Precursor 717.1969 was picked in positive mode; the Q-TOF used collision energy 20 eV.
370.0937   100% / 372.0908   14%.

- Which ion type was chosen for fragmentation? [2M+Na]+
- What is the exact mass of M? 347.1037
- Anyone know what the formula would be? C17H18ClN3O3
